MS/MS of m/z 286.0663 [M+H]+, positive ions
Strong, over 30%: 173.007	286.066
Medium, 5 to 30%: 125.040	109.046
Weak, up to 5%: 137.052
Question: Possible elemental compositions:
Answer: C12H16NO3PS (+0.6 ppm), C11H12FN3O3S (+2.4 ppm), C11H12F5NS (-7.1 ppm), C9H12ClN7S (+9.4 ppm); 40 CHNOPSFCl formulas within 10 ppm
Question: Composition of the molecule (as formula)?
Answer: C11H12FN3O3S
Question: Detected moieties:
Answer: sulfonamide; benzene ring; aryl fluoride
Question: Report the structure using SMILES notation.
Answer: CCc1nnc(NS(=O)(=O)c2ccc(C)cc2F)o1
Question: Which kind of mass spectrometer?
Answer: Bruker timsTOF Pro 2
Question: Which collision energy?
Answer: 20 eV
Question: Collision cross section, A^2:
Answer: 158.3
